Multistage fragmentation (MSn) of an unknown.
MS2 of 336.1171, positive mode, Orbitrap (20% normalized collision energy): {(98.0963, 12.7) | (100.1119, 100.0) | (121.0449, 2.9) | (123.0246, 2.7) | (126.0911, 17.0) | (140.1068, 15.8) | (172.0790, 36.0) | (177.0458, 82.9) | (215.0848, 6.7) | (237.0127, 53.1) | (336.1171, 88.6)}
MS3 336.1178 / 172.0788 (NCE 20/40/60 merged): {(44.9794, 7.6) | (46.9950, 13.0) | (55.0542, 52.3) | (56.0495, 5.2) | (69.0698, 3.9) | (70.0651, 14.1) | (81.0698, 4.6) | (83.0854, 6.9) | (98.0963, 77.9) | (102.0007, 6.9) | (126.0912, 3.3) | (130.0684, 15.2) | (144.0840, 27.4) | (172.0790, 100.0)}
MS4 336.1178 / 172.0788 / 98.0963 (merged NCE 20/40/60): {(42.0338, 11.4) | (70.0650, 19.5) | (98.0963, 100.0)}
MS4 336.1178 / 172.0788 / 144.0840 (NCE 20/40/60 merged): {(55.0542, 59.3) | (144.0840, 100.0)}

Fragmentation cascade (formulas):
C16H19FN3O2S+, minus C8H5FN2O gives C8H14NOS+, minus C2H2OS gives C6H12N+
C16H19FN3O2S+, minus C8H5FN2O gives C8H14NOS+, minus CO gives C7H14NS+
{"adduct": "[M+H]+", "formula": "C16H18FN3O2S", "name": "2-{[5-(4-fluorophenyl)-1,3,4-oxadiazol-2-yl]sulfanyl}-1-(2-methylpiperidin-1-yl)ethan-1-one", "smiles": "CC1CCCCN1C(=O)CSc1nnc(-c2ccc(F)cc2)o1"}
